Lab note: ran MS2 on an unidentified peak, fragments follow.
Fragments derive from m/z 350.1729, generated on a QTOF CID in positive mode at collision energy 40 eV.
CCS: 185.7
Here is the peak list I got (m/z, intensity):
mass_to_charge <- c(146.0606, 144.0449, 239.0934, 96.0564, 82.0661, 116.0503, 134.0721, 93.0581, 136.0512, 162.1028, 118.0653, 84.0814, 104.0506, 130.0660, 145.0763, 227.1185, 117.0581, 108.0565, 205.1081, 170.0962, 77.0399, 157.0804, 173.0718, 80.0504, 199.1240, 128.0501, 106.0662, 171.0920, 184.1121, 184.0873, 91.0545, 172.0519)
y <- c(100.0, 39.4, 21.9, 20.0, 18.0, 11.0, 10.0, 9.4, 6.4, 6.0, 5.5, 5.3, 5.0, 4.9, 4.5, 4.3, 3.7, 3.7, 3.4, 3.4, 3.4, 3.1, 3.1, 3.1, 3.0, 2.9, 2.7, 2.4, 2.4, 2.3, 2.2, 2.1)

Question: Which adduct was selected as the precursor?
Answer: [M+H]+
Question: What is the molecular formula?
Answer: C18H19N7O
Question: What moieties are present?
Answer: amide, aniline nitrogen, benzene ring, piperidine
Question: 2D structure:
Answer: O=C(c1cn(-c2ccccc2)nn1)N1CCC(Nc2cccnn2)CC1
